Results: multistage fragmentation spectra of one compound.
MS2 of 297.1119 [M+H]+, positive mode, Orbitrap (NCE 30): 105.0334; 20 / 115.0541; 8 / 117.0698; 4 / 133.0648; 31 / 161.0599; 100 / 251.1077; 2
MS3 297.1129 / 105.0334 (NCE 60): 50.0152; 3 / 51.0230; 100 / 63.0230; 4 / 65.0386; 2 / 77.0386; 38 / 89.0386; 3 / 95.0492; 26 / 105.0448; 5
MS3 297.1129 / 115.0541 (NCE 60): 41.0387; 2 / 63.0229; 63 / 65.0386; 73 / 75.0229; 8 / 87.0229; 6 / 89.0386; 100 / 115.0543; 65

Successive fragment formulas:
C18H17O4+, minus C11H12O3 gives C7H5O+
C18H17O4+, minus C9H10O4 gives C9H7+
Assigned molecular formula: C18H16O4. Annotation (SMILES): C(=O)(CCC(=O)c1ccc2c(c1)OCCO2)c1ccccc1. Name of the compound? Dalosirvat.
